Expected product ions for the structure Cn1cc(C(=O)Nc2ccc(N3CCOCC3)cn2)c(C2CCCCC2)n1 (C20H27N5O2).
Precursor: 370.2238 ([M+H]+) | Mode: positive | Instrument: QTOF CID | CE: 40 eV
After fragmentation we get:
above 30% of base peak: 173.1079 [C11H13N2+] 191.1185 [C11H15N2O+] 352.2137 [C20H26N5O+] | 5-30%: 123.0562 [C6H7N2O+] 133.0774 [C8H9N2+] 163.0874 [C9H11N2O+] 163.1238 [C10H15N2+] 165.1395 [C10H17N2+] 206.0935 [C10H12N3O2+] 370.2243 [C20H28N5O2+] | below 5%: 95.0607 [C5H7N2+] 132.0784
